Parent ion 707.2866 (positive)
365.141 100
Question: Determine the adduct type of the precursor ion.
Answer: [2M+Na]+
Question: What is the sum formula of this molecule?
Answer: C18H19FN4O2
Question: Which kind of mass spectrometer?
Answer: Bruker timsTOF Pro 2
Question: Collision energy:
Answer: 20 eV
Question: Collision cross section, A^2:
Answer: 255.0
